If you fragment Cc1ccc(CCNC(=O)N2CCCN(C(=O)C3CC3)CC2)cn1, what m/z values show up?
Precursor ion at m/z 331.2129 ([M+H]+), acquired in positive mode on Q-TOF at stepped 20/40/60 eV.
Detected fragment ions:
69.034 <3> [C4H5O+]
84.082 <3> [C5H10N+]
101.108 <23> [C5H13N2+]
107.074 <10> [C7H9N+]
120.081 <7> [C8H10N+]
126.092 <8> [C7H12NO+]
127.087 <24> [C6H11N2O+]
163.087 <24> [C9H11N2O+]
169.134 <12> [C9H17N2O+]
195.114 <4> [C10H15N2O2+]
331.214 <100> [C18H27N4O2+]
Collision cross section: 171.6
